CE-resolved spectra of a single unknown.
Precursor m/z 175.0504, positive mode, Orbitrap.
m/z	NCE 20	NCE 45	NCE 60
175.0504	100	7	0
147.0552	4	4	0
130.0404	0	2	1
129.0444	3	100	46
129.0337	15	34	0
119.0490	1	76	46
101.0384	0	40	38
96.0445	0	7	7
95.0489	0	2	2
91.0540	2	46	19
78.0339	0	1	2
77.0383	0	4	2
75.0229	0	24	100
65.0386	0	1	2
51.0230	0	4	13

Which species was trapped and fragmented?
[M+H]+
Annotate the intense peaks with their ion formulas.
129.0444 C8H5N2+
Which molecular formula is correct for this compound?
C9H6N2O2
Propose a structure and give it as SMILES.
O=C(O)c1cc2ccccc2nn1
Give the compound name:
cinnoline-3-carboxylic acid
